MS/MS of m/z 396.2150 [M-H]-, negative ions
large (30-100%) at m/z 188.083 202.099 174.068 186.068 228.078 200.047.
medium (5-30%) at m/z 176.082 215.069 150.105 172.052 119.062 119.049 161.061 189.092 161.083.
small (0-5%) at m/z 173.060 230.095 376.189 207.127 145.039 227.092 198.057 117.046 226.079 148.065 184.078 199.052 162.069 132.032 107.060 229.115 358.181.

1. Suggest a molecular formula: C20H27N7O2
2. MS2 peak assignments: 228.078 C12H10N3O2-, 202.099 C11H12N3O-, 188.083 C10H10N3O-, 186.068 C10H8N3O-, 176.082 C9H10N3O-, 174.068 C9H8N3O-, 172.052 C9H6N3O-, 150.105 C8H12N3-
3. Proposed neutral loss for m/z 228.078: C8H16N4
4. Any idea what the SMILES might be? Cc1cc(CNC(=O)CCc2c(C)c3c(C)nn(C)c3[nH]c2=O)nc(N(C)C)n1
5. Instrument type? Bruker timsTOF Pro 2
6. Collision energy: 60 eV
7. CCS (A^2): 201.7
